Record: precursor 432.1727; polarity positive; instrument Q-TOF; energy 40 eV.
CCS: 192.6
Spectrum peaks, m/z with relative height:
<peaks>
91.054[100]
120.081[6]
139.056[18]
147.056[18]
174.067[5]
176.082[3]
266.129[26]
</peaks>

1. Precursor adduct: [M+H]+
2. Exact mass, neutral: 431.1645
3. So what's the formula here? C25H22FN3O3
4. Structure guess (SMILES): c1(CC(=O)N(Cc2ccccc2)Cc2nc3ccccc3c(=O)[nH]2)ccc(OC)c(F)c1
